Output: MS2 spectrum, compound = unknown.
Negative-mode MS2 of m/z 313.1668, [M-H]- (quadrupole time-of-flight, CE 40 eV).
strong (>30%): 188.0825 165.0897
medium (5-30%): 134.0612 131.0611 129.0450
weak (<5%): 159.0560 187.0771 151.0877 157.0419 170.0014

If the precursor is [M-H]-, then M = 313.1668 + 1.0073 = 314.1741 Da.
Formula: C17H22N4O2, -0.6 ppm, RDBE 9 (one of 28 candidates at 10 ppm).
Assigned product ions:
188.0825 C10H10N3O-, loss of C7H11NO
159.0560 C9H7N2O-, loss of C8H14N2O
134.0612 C8H8NO-, loss of C9H13N3O
131.0611 C8H7N2-, loss of C9H14N2O2
129.0450 C8H5N2-, loss of C9H16N2O2
Interpreted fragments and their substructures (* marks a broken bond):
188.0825 *Cc1nnc(NCc2ccc(*)cc2)o1
134.0612 *c1ccc(C(=O)NC)cc1
The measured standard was 4-({[5-(cyclopentylmethyl)-1,3,4-oxadiazol-2-yl]amino}methyl)-N-methylbenzamide (C17H22N4O2), SMILES CNC(=O)c1ccc(CNc2nnc(CC3CCCC3)o2)cc1.
